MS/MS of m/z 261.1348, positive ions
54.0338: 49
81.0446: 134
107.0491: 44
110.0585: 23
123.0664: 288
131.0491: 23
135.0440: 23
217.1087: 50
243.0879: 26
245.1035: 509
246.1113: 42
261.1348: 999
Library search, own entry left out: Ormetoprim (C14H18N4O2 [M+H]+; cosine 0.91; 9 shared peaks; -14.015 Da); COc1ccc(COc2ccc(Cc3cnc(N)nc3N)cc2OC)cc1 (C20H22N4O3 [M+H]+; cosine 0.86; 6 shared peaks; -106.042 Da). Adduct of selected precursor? [M+H]+. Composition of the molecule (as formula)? C13H16N4O2. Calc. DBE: 8. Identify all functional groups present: methoxy; benzene ring; pyrimidine. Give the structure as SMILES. COc1ccc(Cc2cnc(N)nc2N)cc1OC. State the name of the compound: Diaveridine. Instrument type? Orbitrap ID-X, MSn scans merged into one pseudo-MS2. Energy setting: stepped or merged NCE 15/20/40/45/60.
